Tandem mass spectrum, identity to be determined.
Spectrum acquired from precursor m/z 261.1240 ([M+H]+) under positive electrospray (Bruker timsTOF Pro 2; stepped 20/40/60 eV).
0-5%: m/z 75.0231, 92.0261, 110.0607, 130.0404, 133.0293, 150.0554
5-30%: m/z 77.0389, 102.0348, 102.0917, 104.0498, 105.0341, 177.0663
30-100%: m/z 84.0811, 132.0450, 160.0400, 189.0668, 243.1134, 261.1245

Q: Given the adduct [M+H]+, what is the neutral mass? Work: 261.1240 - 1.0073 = 260.1167 Da.
How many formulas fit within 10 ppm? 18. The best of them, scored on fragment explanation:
C6H18ClFN6O2 +1.3 ppm, 49%
C14H16N2O3 +2.4 ppm, 95%
C9H17ClN6O +5.7 ppm, 71%
C8H17N6O2P +6.4 ppm, 81%
C7H13FN8O2 +8.4 ppm, 75%
Taking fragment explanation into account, C14H16N2O3 ranks highest (+2.4 ppm; RDBE 8).
Top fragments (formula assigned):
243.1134 C14H15N2O2+, loss of water (H2O)
189.0668 C10H9N2O2+, loss of C4H8O
160.0400 C9H6NO2+, loss of C5H11NO
132.0450 C8H6NO+, loss of C6H11NO2
84.0811 C5H10N+, loss of C9H7NO3; tetrahydropyridinium (piperidine type)
Substructure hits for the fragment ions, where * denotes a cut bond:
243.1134 *C1CCN(C(=O)Cc2noc3ccccc23)CC1
160.0400 *C(=O)Cc1noc2ccccc12
132.0450 *Cc1noc2ccccc12
84.0811 *C1CCN(*)CC1
Taken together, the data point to 2-(1,2-benzoxazol-3-yl)-1-(4-hydroxypiperidin-1-yl)ethan-1-one (C14H16N2O3; O=C(Cc1noc2ccccc12)N1CCC(O)CC1).
